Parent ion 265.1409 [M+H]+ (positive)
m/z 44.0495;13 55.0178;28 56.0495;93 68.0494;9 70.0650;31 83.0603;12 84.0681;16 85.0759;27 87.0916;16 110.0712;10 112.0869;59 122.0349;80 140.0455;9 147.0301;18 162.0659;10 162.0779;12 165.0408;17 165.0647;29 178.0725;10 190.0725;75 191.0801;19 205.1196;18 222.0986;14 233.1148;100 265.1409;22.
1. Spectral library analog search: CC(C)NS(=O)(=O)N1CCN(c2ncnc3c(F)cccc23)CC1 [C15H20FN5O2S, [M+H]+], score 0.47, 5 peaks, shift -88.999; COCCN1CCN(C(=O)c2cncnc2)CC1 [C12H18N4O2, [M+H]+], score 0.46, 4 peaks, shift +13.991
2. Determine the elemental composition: C11H16N6O2
3. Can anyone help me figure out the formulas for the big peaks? 233.1148 C10H13N6O+; 190.0725 C8H8N5O+; 56.0495 C3H6N+
4. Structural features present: methoxy; secondary amine; piperazine; pyrimidine
5. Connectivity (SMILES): COCc1cc(=O)n2[nH]c(N3CCNCC3)nc2n1
6. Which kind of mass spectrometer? Orbitrap ID-X
7. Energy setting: 45% (normalized)
